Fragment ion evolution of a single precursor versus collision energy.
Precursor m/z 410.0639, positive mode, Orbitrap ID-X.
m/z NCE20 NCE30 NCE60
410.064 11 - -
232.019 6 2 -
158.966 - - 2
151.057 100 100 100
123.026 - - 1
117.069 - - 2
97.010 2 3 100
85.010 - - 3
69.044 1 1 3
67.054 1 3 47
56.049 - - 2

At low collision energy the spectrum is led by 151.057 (C9H11S+); at high energy, 97.010 (C5H5S+) takes over.
1. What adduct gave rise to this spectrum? [M+H]+
2. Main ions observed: 151.057 C9H11S+, 97.010 C5H5S+, 67.054 C5H7+
3. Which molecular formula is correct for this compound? C19H20ClNO3S2
4. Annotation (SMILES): c1(S(=O)(=O)C2CN(C(=O)C3(c4cccs4)CCCC3)C2)ccc(Cl)cc1
